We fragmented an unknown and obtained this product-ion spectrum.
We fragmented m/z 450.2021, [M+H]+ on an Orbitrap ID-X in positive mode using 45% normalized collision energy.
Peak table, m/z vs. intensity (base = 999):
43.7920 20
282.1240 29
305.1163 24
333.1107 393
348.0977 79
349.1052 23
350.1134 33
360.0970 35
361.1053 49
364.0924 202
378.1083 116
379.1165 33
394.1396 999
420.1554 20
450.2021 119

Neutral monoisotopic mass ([M+H]+): 450.2021 - 1.0073 = 449.1948 Da
For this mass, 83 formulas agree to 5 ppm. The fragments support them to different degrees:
C18H37Cl2NO7 +0.3 ppm, 91%
C25H27N3O5 -0.6 ppm, 97%
C17H31N5O7S +0.9 ppm, 96%
C20H28ClN7O3 +1.4 ppm, 95%
C18H27N9O3S -2.1 ppm, 94%
C25H27N3O5 explains the most fragment signal, so it is taken as the formula (-0.6 ppm, 14 rings plus double bonds).
Candidate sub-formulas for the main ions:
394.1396 C21H20N3O5+, loss of butene (C4H8)
379.1165 C20H17N3O5+, loss of C5H11
378.1083 C20H16N3O5+, loss of C5H12
360.0970 C20H14N3O4+, loss of C5H14O
350.1134 C19H16N3O4+, loss of C6H12O
348.0977 C19H14N3O4+, loss of C6H14O
Suggested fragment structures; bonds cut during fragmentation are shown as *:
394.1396 *n1c(-c2cc(OC)c(OC)c(OC)c2)nc2c(c(=O)c3ccccc3n2C)c1=O
Solution: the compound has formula C25H27N3O5 and SMILES c1c(-c2nc3c(c(=O)c4ccccc4n3C)c(=O)n2CCCC)cc(OC)c(OC)c1OC.
